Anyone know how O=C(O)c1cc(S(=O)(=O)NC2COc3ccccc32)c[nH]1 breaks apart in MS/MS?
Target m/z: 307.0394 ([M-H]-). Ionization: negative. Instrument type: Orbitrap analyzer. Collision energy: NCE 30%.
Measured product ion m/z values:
strong (>30%): 66.034 [C4H4N-] 77.965 [NO2S-] 120.045 [C7H6NO-] 129.996 [C4H4NO2S-] 263.049 [C12H11N2O3S-]
medium (5-30%): 63.962 [O2S-] 118.029 [C7H4NO-] 132.045 [C8H6NO-] 148.040 184.076 199.087 307.039 [C13H11N2O5S-]
